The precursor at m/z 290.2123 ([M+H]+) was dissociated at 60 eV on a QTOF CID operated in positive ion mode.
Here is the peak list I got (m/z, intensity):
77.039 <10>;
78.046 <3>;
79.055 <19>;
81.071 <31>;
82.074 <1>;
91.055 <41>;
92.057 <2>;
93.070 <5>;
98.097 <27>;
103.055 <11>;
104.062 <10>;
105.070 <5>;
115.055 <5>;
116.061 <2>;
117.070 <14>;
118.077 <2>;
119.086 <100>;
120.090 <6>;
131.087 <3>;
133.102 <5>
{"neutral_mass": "289.2042", "precursor_ion": "C18H28NO2+", "fragments": "119.086 C9H11+; 117.070 C9H9+; 103.055 C8H7+; 98.097 C6H12N+; 91.055 C7H7+; 81.071 C6H9+; 79.055 C6H7+; 77.039 C6H5+", "formula": "C18H27NO2", "smiles": "COC1CCCCC1NC(=O)CCc1ccc(C)cc1C", "name": "3-(2,4-dimethylphenyl)-N-[(1S,2S)-2-methoxycyclohexyl]propanamide"}
